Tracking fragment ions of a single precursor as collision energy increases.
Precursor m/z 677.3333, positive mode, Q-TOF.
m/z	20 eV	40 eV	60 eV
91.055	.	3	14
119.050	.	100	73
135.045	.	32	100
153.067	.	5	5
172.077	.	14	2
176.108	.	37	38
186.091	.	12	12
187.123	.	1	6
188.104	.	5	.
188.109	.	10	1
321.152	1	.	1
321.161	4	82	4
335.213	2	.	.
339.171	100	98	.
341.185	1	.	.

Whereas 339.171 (C20H23N2O3+) is the most intense fragment under gentle conditions, 135.045 (C8H7O2+) prevails under harsh ones.
Q: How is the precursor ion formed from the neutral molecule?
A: [2M+H]+
Q: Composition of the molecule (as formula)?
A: C20H22N2O3
Q: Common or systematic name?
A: 3-(hydroxymethyl)-N-{[(2R,3S)-1-methyl-5-oxo-2-phenylpyrrolidin-3-yl]methyl}benzamide
Q: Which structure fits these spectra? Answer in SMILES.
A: CN1C(=O)CC(CNC(=O)c2cccc(CO)c2)C1c1ccccc1
